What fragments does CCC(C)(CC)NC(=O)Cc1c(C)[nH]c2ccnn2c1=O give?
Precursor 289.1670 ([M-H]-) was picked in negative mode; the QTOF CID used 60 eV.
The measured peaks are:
# above 30% of base peak
160.0514 [C8H6N3O-]
# 5-30%
82.0401; 90.0342; 106.0403 [C5H4N3-]; 106.0651 [C7H8N-]; 108.0195; 117.0451; 131.0368; 132.0451; 132.0567 [C7H6N3-]; 188.0464 [C9H6N3O2-]
# below 5%
104.0498; 105.0449; 134.0605; 148.0510 [C7H6N3O-]; 187.0396 [C9H5N3O2-]
CCS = 168.3
